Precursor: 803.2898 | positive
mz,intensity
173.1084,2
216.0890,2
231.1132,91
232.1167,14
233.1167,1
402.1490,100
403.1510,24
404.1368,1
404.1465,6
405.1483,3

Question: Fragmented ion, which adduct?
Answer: [2M+H]+
Question: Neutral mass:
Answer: 401.1409
Question: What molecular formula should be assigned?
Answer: C20H23N3O4S
Question: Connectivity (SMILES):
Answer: COc1cc(OC)cc(C(NS(=O)(=O)Cc2ccccc2)c2nccn2C)c1
Question: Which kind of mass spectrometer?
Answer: Bruker timsTOF Pro 2
Question: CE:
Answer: stepped 20/40/60 eV
Question: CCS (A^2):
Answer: 271.5
